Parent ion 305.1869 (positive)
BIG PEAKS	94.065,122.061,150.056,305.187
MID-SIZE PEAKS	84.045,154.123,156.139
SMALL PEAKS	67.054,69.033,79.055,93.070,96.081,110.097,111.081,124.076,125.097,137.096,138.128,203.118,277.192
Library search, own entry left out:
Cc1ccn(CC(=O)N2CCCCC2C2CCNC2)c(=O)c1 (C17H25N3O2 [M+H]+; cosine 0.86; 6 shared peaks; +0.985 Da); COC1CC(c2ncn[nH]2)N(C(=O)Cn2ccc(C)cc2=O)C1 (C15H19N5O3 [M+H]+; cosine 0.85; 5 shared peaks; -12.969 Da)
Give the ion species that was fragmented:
[M+H]+
Which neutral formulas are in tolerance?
C10H24N8OS (+0.8 ppm), C17H24N2O3 (+3.1 ppm), C11H25N6O2P (+6.5 ppm), C12H22F2N6O (-8.9 ppm); 16 CHNOPSFCl formulas within 10 ppm
Give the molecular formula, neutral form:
C17H24N2O3
What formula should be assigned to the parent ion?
C17H25N2O3+
Identify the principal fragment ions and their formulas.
150.056 C8H8NO2+, 122.061 C7H8NO+, 94.065 C6H8N+
What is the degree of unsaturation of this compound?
7
Write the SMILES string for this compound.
Cc1nc(C2CC2)oc1C(=O)N1CCCC2(CCCCO2)C1
Instrument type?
Bruker timsTOF Pro 2
Energy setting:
40 eV
CCS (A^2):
173.8
